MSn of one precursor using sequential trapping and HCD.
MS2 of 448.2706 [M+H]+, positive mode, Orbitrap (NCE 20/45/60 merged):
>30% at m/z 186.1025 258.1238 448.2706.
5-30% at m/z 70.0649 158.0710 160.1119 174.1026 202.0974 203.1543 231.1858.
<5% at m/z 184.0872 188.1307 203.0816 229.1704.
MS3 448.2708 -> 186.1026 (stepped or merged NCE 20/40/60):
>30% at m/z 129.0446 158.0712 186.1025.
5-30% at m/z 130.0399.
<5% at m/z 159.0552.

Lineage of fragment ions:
C26H34N5O2+ -(C15H22N2O2)-> C11H12N3+
Which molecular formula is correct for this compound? C26H33N5O2
Write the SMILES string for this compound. c12ccccc1nc(C(=O)OCC)nc2NCCCN1CCN(c2cc(C)ccc2C)CC1
Name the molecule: ethyl 4-({3-[4-(2,5-dimethylphenyl)piperazin-1-yl]propyl}amino)quinazoline-2-carboxylate
